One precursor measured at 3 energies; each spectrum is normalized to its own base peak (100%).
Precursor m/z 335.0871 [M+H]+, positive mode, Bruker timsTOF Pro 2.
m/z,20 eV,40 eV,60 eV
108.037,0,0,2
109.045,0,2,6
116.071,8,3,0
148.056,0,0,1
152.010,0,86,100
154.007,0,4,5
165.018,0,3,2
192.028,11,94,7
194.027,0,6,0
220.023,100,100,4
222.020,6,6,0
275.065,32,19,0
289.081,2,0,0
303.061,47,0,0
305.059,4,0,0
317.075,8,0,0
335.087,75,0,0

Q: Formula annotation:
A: C16H15FN2O3S
Q: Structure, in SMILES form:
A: COC(=O)C1(NC(=O)Cc2nc(-c3ccc(F)cc3)cs2)CC1
